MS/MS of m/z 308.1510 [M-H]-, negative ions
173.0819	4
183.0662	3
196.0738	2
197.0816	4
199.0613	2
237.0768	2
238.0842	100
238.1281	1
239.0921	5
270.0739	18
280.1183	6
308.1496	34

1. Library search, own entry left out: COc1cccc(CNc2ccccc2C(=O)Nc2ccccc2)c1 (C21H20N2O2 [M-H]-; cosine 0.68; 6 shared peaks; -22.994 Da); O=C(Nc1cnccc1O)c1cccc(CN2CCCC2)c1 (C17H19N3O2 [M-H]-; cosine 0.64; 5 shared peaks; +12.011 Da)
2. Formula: C17H19N5O
3. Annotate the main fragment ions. 280.1183 C15H14N5O-, 239.0921 C13H11N4O-, 238.0842 C13H10N4O-, 197.0816 C11H9N4-, 183.0662 C10H7N4-
4. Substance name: 2-(3-METHYLPHENYL)-5-[(PYRROLIDIN-1-YL)METHYL]-4H,7H-[1,2,4]TRIAZOLO[1,5-A]PYRIMIDIN-7-ONE
5. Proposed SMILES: Cc1cccc(-c2nc3nc(CN4CCCC4)cc(=O)n3[nH]2)c1
6. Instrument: Orbitrap ID-X
7. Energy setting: NCE 45
